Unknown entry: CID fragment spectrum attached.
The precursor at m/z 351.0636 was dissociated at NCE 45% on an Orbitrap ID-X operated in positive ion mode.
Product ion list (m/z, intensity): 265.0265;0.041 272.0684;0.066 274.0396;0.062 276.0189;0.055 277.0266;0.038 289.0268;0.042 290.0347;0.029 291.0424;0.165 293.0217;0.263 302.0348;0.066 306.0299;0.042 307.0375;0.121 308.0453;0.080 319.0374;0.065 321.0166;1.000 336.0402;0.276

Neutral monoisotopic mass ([M+H]+): 351.0636 - 1.0073 = 350.0563 Da
Mass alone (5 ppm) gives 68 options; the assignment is C17H15ClO6, error +1.7 ppm, RDBE 10.
Identify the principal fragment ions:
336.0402 C16H13ClO6+, loss of a methyl radical (CH3)
321.0166 C15H10ClO6+, loss of C2H6
307.0375 C15H12ClO5+, loss of C2H4O
293.0217 C14H10ClO5+, loss of C3H6O
291.0424 C15H12ClO4+, loss of C2H4O2
Possible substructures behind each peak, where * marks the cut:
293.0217 *C(=O)C=C(C)C1(*)Oc2c(Cl)c(OC)cc(OC)c2C1=O
Annotated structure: Dehydrogriseofulvin (C17H15ClO6), COC1=CC(=O)C=C(C)C12Oc1c(Cl)c(OC)cc(OC)c1C2=O
Origin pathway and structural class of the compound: Polyketides / Aromatic polyketides
